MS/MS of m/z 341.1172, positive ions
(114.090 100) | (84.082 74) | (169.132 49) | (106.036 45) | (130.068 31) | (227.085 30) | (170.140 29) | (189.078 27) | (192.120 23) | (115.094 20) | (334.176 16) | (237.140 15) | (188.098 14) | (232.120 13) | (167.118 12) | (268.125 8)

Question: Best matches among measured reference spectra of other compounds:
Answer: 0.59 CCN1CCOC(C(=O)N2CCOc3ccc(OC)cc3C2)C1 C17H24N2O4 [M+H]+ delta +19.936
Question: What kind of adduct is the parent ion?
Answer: [M+H]+
Question: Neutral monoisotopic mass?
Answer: 340.1093
Question: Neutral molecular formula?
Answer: C15H20N2O5S
Question: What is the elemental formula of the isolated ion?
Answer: C15H21N2O5S+
Question: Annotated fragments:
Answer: 268.125 C13H20N2O2S+; 227.085 C10H15N2O2S+
Question: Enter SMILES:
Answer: Cc1ccc(NC(=O)C(C)(C)C(=O)O)cc1N1CCCS1(=O)=O
Question: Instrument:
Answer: Bruker timsTOF Pro 2
Question: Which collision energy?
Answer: 20/40/60 eV combined
Question: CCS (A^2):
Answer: 191.8
